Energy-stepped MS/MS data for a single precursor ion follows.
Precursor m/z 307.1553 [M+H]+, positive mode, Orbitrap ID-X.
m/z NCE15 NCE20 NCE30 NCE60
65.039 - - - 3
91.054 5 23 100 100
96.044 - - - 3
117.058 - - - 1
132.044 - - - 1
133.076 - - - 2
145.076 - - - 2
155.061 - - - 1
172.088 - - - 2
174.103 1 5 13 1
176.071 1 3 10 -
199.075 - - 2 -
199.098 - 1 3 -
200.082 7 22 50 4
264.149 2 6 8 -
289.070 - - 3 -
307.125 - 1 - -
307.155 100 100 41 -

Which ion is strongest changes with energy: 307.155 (C18H19N4O+) at the low end, 91.054 (C7H7+) at the high end.
FORMULA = C18H18N4O
SMILES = CCc1c(C(=O)NCc2ccccc2)cnn1-c1ccccn1
